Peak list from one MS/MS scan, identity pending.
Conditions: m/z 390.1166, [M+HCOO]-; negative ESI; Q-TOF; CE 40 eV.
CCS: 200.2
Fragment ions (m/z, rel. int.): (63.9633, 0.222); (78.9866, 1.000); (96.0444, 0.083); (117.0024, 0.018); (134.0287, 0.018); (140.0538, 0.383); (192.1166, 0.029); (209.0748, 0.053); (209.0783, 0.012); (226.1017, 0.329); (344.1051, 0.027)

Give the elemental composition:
C14H23N3O3S2
What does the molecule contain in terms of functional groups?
sulfone, urea, thiazole
Structure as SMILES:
CC(NC(=O)NC1CCS(=O)(=O)C1)c1nc(C(C)(C)C)cs1
